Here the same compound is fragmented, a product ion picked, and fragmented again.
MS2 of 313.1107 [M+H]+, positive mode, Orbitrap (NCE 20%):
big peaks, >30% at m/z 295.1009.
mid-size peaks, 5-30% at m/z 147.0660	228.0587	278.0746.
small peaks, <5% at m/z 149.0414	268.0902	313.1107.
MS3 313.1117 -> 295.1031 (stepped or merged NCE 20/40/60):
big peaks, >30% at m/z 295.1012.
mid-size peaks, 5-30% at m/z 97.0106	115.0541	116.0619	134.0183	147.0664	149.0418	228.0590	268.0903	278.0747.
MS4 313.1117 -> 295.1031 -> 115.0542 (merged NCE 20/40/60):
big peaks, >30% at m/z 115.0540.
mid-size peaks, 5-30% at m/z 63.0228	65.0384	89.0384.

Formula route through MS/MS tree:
C16H17N4OS+ -(H2O)-> C16H15N4S+
FORMULA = C16H16N4OS
SMILES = c1(NCC(O)(c2cccs2)C2CC2)ncnc2ncccc12
